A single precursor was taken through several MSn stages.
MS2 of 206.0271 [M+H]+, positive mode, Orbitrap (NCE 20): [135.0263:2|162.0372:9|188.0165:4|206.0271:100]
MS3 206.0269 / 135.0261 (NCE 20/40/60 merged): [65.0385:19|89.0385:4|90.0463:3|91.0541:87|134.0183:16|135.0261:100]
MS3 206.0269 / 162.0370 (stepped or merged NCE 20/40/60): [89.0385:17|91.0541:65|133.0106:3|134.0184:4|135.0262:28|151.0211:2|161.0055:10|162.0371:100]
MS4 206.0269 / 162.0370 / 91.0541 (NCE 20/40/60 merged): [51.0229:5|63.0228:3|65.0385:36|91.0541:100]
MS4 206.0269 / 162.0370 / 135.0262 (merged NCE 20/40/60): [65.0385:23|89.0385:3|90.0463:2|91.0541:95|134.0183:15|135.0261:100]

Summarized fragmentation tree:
C10H8NO2S+, minus CO2 gives C9H8NS+, minus CHN gives C8H7S+
- Give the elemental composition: C10H7NO2S
- Deduced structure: c1nc(-c2cccc(C(=O)O)c2)cs1
- Best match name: 3-(1,3-thiazol-4-yl)benzoic acid
